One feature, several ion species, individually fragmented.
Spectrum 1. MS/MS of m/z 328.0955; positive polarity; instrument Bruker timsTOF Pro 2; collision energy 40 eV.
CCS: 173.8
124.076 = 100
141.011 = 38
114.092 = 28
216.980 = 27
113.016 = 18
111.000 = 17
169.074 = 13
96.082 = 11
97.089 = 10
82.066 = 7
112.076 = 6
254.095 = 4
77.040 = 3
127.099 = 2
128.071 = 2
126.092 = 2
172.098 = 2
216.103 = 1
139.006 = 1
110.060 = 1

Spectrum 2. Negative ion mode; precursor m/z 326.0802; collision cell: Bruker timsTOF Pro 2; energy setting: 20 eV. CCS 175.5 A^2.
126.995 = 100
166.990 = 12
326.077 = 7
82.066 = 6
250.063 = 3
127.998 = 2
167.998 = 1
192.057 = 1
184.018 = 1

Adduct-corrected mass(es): 327.0882 from 328.0955 as [M+H]+, 327.0875 from 326.0802 as [M-H]-.
Formula	C15H18ClNO5
Fragments	from the [M-H]- precursor, 250.063 C13H13ClNO2-; 166.990 C8H4ClO2-; 126.995 C6H4ClO-; 82.066 C5H8N-
Smiles	COCC1(C(=O)O)CCCN1C(=O)COc1ccc(Cl)cc1
